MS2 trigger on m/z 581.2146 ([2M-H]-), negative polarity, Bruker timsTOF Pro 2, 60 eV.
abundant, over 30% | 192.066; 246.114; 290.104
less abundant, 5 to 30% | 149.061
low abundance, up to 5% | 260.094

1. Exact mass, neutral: 291.1107
2. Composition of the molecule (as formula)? C15H17NO5
3. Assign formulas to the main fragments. 290.104 C15H16NO5-, 246.114 C14H16NO3-, 192.066 C10H10NO3-, 149.061 C9H9O2-
4. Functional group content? carboxylic acid, amide, benzene ring, pyrrolidine
5. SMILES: O=C(O)C1CCN(C(=O)c2ccc3c(c2)OCCCO3)C1
